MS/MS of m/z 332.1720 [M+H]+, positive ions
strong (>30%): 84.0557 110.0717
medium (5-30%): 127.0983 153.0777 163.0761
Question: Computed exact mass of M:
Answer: 331.1644
Question: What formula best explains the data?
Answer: C16H21N5O3
Question: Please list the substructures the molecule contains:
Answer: urea; benzene ring
Question: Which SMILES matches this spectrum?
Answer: C(C)(NC(=O)NCCc1ccc2c(c1)OCCO2)c1nncn1C
Question: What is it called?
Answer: 1-[2-(2,3-dihydro-1,4-benzodioxin-6-yl)ethyl]-3-[1-(4-methyl-4H-1,2,4-triazol-3-yl)ethyl]urea
Question: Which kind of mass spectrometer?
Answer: Bruker timsTOF Pro 2
Question: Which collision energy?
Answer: 40 eV
Question: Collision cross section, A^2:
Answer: 168.1
